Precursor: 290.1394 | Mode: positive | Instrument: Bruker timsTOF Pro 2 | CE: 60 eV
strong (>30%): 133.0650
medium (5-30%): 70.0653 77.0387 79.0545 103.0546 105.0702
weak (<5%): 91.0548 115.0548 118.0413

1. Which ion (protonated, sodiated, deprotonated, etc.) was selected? [M+H]+
2. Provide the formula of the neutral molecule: C16H19NO4
3. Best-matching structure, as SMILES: O=C(O)CC1CCCN1C(=O)Cc1ccc2c(c1)CCO2
